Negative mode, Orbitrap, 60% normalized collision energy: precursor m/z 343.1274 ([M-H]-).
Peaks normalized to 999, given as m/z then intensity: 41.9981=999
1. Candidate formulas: C22H20N2S (-0.1 ppm), C16H19F3N2O3 (-0.3 ppm), C17H23F2O3P (-1.8 ppm), C19H21FN2OS (-3.4 ppm); 38 CHNOPSFCl formulas within 5 ppm
2. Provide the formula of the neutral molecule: C16H19F3N2O3
3. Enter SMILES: O=C(O)C(CNC(=O)N1CCC(C(F)(F)F)CC1)c1ccccc1
